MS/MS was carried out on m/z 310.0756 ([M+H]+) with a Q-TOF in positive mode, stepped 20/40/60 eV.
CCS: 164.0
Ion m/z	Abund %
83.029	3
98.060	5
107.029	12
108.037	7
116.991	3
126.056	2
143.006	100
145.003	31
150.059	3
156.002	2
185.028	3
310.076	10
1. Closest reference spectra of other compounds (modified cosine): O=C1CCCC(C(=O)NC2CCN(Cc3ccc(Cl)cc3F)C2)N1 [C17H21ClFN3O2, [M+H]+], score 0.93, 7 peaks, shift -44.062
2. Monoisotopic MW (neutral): 309.0680
3. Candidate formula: C14H13ClFN3O2
4. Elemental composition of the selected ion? C14H14ClFN3O2+
5. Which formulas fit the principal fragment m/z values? 143.006 C7H5ClF+; 108.037 C7H5F+; 107.029 C7H4F+; 98.060 C5H8NO+
6. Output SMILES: C1CNC(=O)C1(C)c1nc(Cc2ccc(F)cc2Cl)no1
